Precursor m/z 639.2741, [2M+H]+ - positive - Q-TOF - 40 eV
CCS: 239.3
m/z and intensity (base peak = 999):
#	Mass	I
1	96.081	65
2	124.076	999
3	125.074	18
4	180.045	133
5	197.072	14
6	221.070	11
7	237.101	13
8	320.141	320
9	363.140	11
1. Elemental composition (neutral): C16H18FN3O3
2. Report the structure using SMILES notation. CC(=O)Nc1ccc(C(=O)NC2CC(=O)N(C3CC3)C2)cc1F
